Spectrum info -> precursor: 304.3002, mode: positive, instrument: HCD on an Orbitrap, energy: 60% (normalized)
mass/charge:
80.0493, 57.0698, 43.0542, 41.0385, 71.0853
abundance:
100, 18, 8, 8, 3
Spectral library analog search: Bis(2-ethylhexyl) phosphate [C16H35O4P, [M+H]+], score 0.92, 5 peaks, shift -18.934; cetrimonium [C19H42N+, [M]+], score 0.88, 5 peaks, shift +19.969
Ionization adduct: [M]+
Give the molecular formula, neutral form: C21H38N+
Major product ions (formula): 80.0493 C5H6N+, 57.0698 C4H9+, 43.0542 C3H7+, 41.0385 C3H5+
SMILES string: CCCCCCCCCCCCCCCC[n+]1ccccc1
Name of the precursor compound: Cetylpyridinium
